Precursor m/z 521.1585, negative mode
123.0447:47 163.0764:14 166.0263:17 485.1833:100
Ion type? [M+Cl]-. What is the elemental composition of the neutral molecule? C26H30O9. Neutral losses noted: ClH (hydrogen chloride) to 485.1833. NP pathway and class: Terpenoids > Triterpenoids > Limonoids. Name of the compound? Rutaevin. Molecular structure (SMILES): CC1(C)OC2CC(=O)OCC23C1C(=O)C(O)C1(C)C3CCC2(C)C(c3ccoc3)OC(=O)C3OC321. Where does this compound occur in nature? Tetradium glabrifolium, Tetradium ruticarpum, Fagaropsis glabra and others. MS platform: Orbitrap ID-X. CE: NCE 20/30/60 merged.
